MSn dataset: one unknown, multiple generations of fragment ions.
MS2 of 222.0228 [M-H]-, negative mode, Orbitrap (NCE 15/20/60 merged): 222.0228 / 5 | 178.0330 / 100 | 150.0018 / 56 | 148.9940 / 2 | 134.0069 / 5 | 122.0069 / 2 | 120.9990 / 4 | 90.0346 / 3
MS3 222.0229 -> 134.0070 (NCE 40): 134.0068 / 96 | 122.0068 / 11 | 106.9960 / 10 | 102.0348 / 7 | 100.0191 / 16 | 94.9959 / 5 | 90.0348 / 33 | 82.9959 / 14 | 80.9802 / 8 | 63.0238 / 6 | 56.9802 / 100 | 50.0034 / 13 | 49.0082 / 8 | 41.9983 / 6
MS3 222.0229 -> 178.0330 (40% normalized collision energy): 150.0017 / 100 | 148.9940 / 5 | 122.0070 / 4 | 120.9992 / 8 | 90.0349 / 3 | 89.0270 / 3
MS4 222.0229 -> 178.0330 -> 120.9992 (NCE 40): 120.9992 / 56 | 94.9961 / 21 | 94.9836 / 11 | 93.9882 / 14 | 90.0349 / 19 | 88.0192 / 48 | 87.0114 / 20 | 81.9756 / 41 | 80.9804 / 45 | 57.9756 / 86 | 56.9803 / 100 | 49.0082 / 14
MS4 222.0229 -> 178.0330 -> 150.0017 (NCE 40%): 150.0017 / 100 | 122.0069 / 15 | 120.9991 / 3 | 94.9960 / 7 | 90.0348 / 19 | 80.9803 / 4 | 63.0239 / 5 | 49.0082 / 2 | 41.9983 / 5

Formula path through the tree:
C10H8NO3S- -(C3H4O3)-> C7H4NS-
C10H8NO3S- -(CO2)-> C9H8NOS- -(C3H5O)-> C6H3NS-
C10H8NO3S- -(CO2)-> C9H8NOS- -(C2H4)-> C7H4NOS-
1. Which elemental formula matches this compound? C10H9NO3S
2. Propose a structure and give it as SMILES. CCOc1ccnc2sc(C(=O)O)cc12
